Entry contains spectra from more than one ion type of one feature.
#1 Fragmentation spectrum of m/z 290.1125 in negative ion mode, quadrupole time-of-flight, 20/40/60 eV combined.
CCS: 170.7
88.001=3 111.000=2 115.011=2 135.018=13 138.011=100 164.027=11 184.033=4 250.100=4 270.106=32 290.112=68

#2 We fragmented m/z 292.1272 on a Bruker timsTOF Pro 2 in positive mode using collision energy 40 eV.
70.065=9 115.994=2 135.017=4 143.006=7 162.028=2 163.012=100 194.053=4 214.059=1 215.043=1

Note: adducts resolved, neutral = 291.1198 from 290.1125 as [M-H]-, 291.1199 from 292.1272 as [M+H]+.
What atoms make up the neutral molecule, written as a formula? C12H16F3N3O2. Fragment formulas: from the [M+H]+ precursor, 194.053 C9H6F2N3+, 163.012 C5H2F3N2O+, 143.006 C5HF2N2O+, 135.017 C4H2F3N2+, 70.065 C4H8N+. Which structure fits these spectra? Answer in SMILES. CC(C)OC1CC(NC(=O)c2nc[nH]c2C(F)(F)F)C1.
